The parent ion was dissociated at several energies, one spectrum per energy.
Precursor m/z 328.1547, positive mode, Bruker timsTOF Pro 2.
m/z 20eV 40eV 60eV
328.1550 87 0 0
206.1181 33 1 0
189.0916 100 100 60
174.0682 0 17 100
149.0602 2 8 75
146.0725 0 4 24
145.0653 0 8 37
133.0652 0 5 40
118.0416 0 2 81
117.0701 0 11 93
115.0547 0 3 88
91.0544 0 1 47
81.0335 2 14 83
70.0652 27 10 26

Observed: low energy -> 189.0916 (C12H13O2+) base peak; high energy -> 174.0682 (C11H10O2+) base peak.
Name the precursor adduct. [M+H]+. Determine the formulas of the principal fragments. 206.1181 C12H16NO2+; 189.0916 C12H13O2+; 174.0682 C11H10O2+; 149.0602 C9H9O2+; 146.0725 C10H10O+; 145.0653 C10H9O+; 133.0652 C9H9O+; 118.0416 C8H6O+. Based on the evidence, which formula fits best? C19H21NO4. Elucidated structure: c1ccc(CCC(=O)N2CCCC2c2ccc3c(c2)OCCO3)o1.
